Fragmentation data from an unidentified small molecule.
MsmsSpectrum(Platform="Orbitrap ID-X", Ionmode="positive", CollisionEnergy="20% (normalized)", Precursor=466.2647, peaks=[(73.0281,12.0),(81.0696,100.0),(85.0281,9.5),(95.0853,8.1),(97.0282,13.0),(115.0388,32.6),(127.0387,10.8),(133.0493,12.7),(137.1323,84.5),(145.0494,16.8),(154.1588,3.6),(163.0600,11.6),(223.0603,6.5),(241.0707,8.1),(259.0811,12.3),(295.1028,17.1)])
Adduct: [M+NH4]+
Formula: C21H36O10
Class: Fatty Acyls / Fatty acyl glycosides
Smiles: C1(O)C(COC2OCC(O)C(O)C2O)OC(OC(C)(C=C)CCC=C(C)C)C(O)C1O
Name: (R)-Linalyl beta-vicianoside
Reported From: Vincetoxicum mongolicum
